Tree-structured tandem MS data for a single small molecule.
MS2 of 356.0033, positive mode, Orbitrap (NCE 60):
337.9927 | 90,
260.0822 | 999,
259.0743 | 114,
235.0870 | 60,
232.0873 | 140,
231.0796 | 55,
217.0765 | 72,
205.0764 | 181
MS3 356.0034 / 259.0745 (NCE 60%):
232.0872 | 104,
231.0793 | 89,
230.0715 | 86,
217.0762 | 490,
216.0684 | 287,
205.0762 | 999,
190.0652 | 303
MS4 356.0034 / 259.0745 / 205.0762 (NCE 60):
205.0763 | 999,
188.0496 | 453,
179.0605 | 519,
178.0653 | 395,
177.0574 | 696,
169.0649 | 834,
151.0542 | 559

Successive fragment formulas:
C16H11BrN3O2+, minus BrH2O gives C16H9N3O+
Question: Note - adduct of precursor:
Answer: [M+H]+
Question: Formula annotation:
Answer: C16H10BrN3O2
Question: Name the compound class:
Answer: Hydroxyindoles
Question: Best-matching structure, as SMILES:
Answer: O=Nc1c(-c2c(O)[nH]c3cc(Br)ccc23)[nH]c2ccccc12
